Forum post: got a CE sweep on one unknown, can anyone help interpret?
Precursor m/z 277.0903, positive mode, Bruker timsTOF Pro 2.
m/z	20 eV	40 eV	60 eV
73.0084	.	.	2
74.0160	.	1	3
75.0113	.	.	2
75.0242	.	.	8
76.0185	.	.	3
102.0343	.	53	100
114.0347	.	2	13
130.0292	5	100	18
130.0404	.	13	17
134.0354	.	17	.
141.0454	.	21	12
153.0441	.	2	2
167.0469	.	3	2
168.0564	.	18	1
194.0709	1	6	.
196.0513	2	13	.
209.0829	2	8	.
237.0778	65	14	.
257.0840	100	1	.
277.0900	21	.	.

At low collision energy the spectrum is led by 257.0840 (C13H10FN4O+); at high energy, 102.0343 (C7H4N+) takes over.
Q: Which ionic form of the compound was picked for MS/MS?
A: [M+H]+
Q: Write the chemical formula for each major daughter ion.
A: 257.0840 C13H10FN4O+; 237.0778 C13H9N4O+; 196.0513 C11H6N3O+; 141.0454 C6H6FN2O+; 134.0354 C6H4N3O+; 130.0292 C8H4NO+; 102.0343 C7H4N+
Q: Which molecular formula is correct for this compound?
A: C13H10F2N4O
Q: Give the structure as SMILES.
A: Cn1ncc(NC(=O)c2ccc(C#N)cc2)c1C(F)F
